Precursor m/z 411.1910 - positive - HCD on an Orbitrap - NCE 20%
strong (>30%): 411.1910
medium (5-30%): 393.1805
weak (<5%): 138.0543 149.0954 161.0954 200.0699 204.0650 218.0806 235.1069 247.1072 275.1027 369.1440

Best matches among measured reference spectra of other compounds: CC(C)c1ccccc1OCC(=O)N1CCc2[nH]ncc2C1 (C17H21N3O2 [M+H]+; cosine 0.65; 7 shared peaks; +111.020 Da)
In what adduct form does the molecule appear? [M+H]+
Candidate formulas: C15H27F5N2O5 (-0.7 ppm), C23H26N2O5 (-1.1 ppm), C12H28F2N4O9 (+3.1 ppm), C17H31ClN2O7 (+4.3 ppm); 59 CHNOPSFCl formulas within 5 ppm
Write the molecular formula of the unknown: C23H26N2O5
Annotate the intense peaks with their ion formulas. 393.1805 C23H25N2O4+; 369.1440 C20H21N2O5+; 247.1072 C13H15N2O3+
Report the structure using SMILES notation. CC(C)c1ccc(OCC(=O)NCC2CC(=O)N(c3ccc4c(c3)OCO4)C2)cc1
